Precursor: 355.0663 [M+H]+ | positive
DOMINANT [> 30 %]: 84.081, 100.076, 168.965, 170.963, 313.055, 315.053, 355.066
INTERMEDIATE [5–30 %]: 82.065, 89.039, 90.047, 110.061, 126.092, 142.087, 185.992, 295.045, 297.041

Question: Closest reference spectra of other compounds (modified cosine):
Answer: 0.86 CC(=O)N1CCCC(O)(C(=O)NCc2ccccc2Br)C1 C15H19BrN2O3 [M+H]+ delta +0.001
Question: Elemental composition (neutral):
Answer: C15H19BrN2O3
Question: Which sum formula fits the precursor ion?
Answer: C15H20BrN2O3+
Question: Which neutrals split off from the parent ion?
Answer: C2H2O (ketene) to 313.055
Question: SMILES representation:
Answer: CC(=O)N1CCCC(O)(C(=O)NCc2cccc(Br)c2)C1
Question: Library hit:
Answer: 1-acetyl-N-[(3-bromophenyl)methyl]-3-hydroxypiperidine-3-carboxamide
Question: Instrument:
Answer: Bruker timsTOF Pro 2
Question: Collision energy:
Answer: 20/40/60 eV combined
Question: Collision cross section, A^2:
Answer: 173.0
